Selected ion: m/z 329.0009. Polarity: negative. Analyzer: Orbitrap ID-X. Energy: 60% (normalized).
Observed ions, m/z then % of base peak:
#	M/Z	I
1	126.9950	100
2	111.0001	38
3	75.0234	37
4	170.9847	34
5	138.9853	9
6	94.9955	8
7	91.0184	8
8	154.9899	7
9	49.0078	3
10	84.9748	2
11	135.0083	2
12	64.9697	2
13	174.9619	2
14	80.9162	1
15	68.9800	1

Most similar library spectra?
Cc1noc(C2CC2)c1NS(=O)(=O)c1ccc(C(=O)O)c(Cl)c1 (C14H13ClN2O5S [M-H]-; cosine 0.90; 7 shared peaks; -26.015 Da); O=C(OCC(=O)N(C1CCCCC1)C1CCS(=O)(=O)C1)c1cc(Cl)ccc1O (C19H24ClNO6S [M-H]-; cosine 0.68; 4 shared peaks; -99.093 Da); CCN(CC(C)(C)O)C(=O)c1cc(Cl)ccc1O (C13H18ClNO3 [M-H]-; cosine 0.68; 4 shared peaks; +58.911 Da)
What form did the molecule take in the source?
[M-H]-
What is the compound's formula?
C12H11ClN2O5S
Report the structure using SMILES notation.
CCc1oncc1NS(=O)(=O)c1ccc(C(=O)O)c(Cl)c1
